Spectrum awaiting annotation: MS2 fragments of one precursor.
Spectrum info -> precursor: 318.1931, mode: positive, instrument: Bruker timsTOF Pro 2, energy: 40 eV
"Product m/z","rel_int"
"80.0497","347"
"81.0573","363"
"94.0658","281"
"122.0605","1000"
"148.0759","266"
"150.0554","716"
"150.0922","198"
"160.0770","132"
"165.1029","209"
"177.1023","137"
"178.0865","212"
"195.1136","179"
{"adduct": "[M+H]+", "formula": "C16H23N5O2", "smiles": "COc1ccc(C2OCCC2NCc2cn(C(C)C)nn2)cn1"}
